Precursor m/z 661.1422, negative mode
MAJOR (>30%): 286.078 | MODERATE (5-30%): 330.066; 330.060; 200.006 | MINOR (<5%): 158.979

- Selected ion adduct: [2M-H]-
- Candidate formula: C15H19Cl2NO3
- Give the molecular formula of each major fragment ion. 330.066 C15H18Cl2NO3-; 286.078 C14H18Cl2NO-; 158.979 C7H5Cl2-
- Which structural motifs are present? carboxylic acid, alcohol, tertiary amine, benzene ring, piperidine, aryl chloride
- SMILES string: OC1(CC)CCN(C(C(=O)O)c2ccc(Cl)c(Cl)c2)CC1
- Can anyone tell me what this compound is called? 2-(3,4-dichlorophenyl)-2-(4-ethyl-4-hydroxypiperidin-1-yl)acetic acid
- MS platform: Bruker timsTOF Pro 2
- Collision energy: 20/40/60 eV combined
- Collision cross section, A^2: 255.9
